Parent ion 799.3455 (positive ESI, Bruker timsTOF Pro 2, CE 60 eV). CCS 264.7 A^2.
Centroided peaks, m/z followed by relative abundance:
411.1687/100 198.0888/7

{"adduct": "[2M+Na]+", "precursor_ion": "C48H48N4NaO6+", "formula": "C24H24N2O3", "groups": "methoxy, urea, benzene ring, pyrrolidine", "smiles": "COc1ccc2ccccc2c1CNC(=O)N1CCC2(C1)OCc1ccccc12"}
